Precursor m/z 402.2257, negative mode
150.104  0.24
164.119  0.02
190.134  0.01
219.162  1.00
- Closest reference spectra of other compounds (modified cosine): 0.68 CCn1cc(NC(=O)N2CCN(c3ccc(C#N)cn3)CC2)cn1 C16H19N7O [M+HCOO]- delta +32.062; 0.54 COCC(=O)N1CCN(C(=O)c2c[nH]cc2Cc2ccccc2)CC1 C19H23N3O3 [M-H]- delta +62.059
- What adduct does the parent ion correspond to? [M+HCOO]-
- Best-fit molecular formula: C18H27N7O
- Exercise: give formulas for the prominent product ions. 219.162 C12H19N4-, 150.104 C8H12N3-
- Name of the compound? N-[2-(1H-imidazol-1-yl)ethyl]-4-[6-methyl-2-(propan-2-yl)pyrimidin-4-yl]piperazine-1-carboxamide
- Elucidated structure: C(CNC(=O)N1CCN(c2cc(C)nc(C(C)C)n2)CC1)n1ccnc1
- MS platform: Bruker timsTOF Pro 2
- Energy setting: 40 eV
- CCS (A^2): 211.5
